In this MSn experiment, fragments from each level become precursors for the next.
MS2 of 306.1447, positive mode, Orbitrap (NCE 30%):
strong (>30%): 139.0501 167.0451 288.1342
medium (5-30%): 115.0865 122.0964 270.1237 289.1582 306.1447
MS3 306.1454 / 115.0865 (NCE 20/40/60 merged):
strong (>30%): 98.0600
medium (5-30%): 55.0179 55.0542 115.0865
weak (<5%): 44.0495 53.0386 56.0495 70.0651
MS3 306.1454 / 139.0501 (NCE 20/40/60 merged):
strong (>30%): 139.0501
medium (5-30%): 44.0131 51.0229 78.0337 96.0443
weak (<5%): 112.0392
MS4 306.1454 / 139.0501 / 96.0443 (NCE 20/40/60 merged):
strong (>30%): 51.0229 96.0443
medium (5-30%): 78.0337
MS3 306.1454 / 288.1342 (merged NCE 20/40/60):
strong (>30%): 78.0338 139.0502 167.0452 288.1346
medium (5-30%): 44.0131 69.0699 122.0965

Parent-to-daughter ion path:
C15H20N3O4+, minus H2O gives C15H18N3O3+
{"adduct": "[M+H]+", "formula": "C15H19N3O4", "smiles": "NC(=O)c1ccc(C(=O)N2CCC(CCC(=O)O)CC2)nc1"}
